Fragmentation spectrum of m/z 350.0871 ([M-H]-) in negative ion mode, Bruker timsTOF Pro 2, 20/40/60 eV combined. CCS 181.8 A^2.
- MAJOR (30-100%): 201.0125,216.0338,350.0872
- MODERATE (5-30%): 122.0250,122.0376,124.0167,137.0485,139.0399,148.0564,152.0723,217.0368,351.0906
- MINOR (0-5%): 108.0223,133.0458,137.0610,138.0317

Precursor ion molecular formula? C17H17FNO4S-
What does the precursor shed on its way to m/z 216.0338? C9H7F
Determine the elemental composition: C17H18FNO4S
RDB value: 9
Which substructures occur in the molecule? methoxy, sulfonamide, benzene ring, aryl fluoride
Which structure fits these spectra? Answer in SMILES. COc1cc(OC)cc(S(=O)(=O)NC2CCc3cc(F)ccc32)c1
